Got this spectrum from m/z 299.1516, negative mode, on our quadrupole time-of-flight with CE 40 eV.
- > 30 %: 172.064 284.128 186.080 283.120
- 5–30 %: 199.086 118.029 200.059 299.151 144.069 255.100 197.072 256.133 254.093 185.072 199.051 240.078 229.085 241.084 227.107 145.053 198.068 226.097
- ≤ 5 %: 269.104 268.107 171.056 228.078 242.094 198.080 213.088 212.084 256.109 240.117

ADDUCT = [M-H]-
NEUTRAL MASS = 300.1586
FORMULA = C16H20N4O2
NEUTRAL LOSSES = CH3 (a methyl radical) to 284.128
RDBE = 9
GROUPS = amide; methoxy; secondary amine; benzene ring; piperazine; imidazole
SMILES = COc1cccc(-c2nc(C(=O)N3CCNCC3)c(C)[nH]2)c1
